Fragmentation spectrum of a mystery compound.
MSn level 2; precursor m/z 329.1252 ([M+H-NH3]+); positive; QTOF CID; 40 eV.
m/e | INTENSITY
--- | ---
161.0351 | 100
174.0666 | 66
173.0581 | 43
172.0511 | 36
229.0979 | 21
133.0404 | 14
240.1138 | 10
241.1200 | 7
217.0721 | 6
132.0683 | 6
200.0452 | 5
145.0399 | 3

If [M+H-NH3]+ is correct, the neutral compound is 329.1252 + 16.0193 = 345.1445 Da.
Considering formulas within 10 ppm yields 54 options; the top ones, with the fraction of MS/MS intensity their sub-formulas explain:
C16H19N5O4 +2.2 ppm, 100%
C14H16FN9O -5.0 ppm, 100%
C10H20N9O3P +5.2 ppm, 100%
Tie-break: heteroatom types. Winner C16H19N5O4 (+2.2 ppm, RDBE 10); runner-up C14H16FN9O needs more element kinds.
Subformula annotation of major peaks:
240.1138 C14H14N3O+, loss of C2H3NO3
229.0979 C13H13N2O2+, loss of C3H4N2O2
217.0721 C10H9N4O2+, loss of C6H8O2
200.0452 C10H6N3O2+, loss of C6H11NO2
174.0666 C9H8N3O+, loss of C7H9NO3
172.0511 C9H6N3O+, loss of C7H11NO3
161.0351 C8H5N2O2+, loss of C8H12N2O2
133.0404 C7H5N2O+, loss of C9H12N2O3
132.0683 C8H8N2+, loss of C8H9N2O4
Suggested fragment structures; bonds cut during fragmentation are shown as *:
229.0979 *C(=O)c1ccc2c(c1)[nH]c(=O)n2C1CCCC1
161.0351 *C(=O)c1ccc2c(c1)[nH]c(=O)n2*
133.0404 *c1ccc2c(c1)[nH]c(=O)n2*
Matched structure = 2-[(1-cyclopentyl-2-oxo-2,3-dihydro-1H-1,3-benzodiazol-5-yl)formamido]propanediamide, C16H19N5O4, NC(=O)C(NC(=O)c1ccc2c(c1)[nH]c(=O)n2C1CCCC1)C(N)=O
